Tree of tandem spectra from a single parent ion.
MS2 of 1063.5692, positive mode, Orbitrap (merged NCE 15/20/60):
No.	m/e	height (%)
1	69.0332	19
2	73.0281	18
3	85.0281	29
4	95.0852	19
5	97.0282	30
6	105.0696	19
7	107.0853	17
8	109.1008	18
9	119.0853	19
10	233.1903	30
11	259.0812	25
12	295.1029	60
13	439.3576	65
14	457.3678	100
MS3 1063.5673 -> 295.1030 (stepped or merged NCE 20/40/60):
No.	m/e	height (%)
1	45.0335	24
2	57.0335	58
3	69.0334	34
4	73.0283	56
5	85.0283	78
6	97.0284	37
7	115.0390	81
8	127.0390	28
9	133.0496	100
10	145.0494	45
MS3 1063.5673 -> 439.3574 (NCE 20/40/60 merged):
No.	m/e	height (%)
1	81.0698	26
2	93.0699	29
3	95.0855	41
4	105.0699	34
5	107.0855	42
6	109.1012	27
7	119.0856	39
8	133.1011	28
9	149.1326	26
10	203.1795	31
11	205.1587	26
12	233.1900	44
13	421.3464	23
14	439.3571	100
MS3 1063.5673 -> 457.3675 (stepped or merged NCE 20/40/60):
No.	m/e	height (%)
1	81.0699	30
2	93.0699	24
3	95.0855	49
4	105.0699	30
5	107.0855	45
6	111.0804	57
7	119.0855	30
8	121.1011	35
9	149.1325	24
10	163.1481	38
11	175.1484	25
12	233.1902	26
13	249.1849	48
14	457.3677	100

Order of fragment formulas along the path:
C52H87O22+ -(C41H68O13)-> C11H19O9+
C52H87O22+ -(C22H40O20)-> C30H47O2+
C52H87O22+ -(C22H38O19)-> C30H49O3+
Question: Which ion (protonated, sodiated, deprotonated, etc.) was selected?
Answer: [M+H]+
Question: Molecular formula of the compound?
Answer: C52H86O22
Question: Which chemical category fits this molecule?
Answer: Prenol lipids / Triterpenoids
Question: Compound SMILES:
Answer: CC1(C)CCC23COC4(CCC5C6(C)CCC(OC7OCC(OC8OC(CO)C(O)C(O)C8OC8OCC(O)C(O)C8O)C(O)C7OC7OC(CO)C(O)C(O)C7O)C(C)(CO)C6CCC5(C)C4(C)CC2O)C3C1
Question: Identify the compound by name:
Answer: desglucoanagalloside B
